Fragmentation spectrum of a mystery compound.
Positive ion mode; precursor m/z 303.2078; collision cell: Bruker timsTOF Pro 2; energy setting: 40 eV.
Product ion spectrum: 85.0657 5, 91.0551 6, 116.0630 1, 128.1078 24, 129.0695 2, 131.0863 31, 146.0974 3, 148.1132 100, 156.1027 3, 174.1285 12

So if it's [M+H]+, the molecule itself is 303.2078 - 1.0073 = 302.2005 Da.
At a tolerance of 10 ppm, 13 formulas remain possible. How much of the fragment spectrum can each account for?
C11H26N8S +1.4 ppm, 56%
C18H26N2O2 +3.6 ppm, 97%
C11H23FN8O +8.7 ppm, 76%
The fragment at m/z 156.1027 argues against C11H23FN8O, since only C18H26N2O2 gives a fit, namely C8H14NO2+.
Formula C18H26N2O2 matches the most product ion signal (+3.6 ppm, 7 rings plus double bonds).
MS2 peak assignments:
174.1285 C12H16N+, loss of C6H11NO2
148.1132 C10H14N+, loss of C8H13NO2
131.0863 C10H11+, loss of C8H16N2O2
128.1078 C7H14NO+, loss of C11H13NO
91.0551 C7H7+, loss of C11H20N2O2; benzyl/tropylium
Putative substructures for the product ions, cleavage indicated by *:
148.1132 *N1CCC(c2ccccc2)C1
131.0863 *CCC(C*)c1ccccc1
128.1078 *C(C)NC(=O)C(C)(C)C
91.0551 *C(*)c1ccccc1
What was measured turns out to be CC(NC(=O)C(C)(C)C)C(=O)N1CCC(c2ccccc2)C1, i.e. C18H26N2O2.
Be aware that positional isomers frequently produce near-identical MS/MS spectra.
